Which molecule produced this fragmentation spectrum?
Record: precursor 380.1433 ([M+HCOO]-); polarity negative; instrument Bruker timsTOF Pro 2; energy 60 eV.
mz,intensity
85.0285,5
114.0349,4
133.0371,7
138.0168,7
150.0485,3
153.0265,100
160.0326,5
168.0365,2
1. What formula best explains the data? C17H19F2N3O2
2. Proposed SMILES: N#Cc1cc(F)c(N2CCC(C3OCCC3C(N)=O)CC2)c(F)c1
